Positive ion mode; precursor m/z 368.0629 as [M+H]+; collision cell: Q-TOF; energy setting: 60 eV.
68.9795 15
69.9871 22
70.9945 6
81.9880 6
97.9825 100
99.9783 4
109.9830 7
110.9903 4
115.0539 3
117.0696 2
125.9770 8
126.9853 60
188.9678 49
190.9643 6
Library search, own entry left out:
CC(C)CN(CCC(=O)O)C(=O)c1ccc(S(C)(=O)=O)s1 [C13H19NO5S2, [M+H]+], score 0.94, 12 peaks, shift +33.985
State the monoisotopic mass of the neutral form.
367.0548
Candidate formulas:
C15H15FN3O3PS (+0.1 ppm), C16H17NO5S2 (+2.2 ppm), C10H15F5N3O2PS (+3.7 ppm), C11H21ClF2NO4PS (-8.0 ppm); 140 CHNOPSFCl formulas within 10 ppm
Top-ranked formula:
C16H17NO5S2
Annotate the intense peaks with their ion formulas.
188.9678 C6H5O3S2+, 110.9903 C5H3OS+, 109.9830 C5H2OS+, 81.9880 C4H2S+
Degree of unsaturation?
9
List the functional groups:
carboxylic acid; amide; sulfone; benzene ring; thiophene
State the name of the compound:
3-[(5-methanesulfonylthiophen-2-yl)formamido]-2-methyl-2-phenylpropanoic acid
What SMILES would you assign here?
CC(CNC(=O)c1ccc(S(C)(=O)=O)s1)(C(=O)O)c1ccccc1
